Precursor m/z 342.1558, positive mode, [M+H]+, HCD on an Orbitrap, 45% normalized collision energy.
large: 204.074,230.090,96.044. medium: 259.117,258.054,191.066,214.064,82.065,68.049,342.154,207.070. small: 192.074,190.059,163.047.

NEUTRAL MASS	341.1488
FORMULA	C17H19N5O3
PRECURSOR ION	C17H20N5O3+
SMILES	Cc1noc(CCNC(=O)CCCc2nc(=O)c3ccccc3[nH]2)n1
